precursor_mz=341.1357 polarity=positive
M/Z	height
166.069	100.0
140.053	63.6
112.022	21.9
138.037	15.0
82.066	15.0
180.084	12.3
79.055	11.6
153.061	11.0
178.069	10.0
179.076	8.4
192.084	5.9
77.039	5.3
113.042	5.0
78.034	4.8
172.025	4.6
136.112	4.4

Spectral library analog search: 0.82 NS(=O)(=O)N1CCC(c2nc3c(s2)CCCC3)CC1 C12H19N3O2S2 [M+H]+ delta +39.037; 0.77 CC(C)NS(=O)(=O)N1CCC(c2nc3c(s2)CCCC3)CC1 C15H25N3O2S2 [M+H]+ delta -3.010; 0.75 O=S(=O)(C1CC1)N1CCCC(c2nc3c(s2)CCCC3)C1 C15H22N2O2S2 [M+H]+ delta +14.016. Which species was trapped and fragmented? [M+H]+. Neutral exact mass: 340.1279. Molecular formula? C16H24N2O2S2. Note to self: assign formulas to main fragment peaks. 166.069 C9H12NS+, 140.053 C7H10NS+, 138.037 C7H8NS+, 112.022 C5H6NS+, 82.066 C5H8N+. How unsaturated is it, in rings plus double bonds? 6. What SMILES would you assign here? C(C(=C)C)S(=O)(=O)N1CCC(c2nc3c(s2)CCCC3)CC1. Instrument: Bruker timsTOF Pro 2. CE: 60 eV. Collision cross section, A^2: 175.2.
